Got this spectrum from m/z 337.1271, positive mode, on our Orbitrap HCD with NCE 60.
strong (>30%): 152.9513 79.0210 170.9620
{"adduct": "[M+Na]+", "candidate_formulas": "C16H18N4O3 (0.0 ppm), C16H26O2S2 (+1.5 ppm), C9H24ClN6O2P (-2.6 ppm); 21 CHNOPSFCl formulas within 5 ppm", "formula": "C16H18N4O3"}
